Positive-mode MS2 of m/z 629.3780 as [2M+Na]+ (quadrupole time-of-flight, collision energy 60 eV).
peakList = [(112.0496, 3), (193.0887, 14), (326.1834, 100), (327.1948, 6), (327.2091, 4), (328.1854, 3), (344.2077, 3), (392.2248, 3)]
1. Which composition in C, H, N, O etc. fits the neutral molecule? C17H25N3O2
2. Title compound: 4-methyl-N-{2-oxo-2-[2-(pyridin-3-yl)pyrrolidin-1-yl]ethyl}pentanamide
3. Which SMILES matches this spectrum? CC(C)CCC(=O)NCC(=O)N1CCCC1c1cccnc1
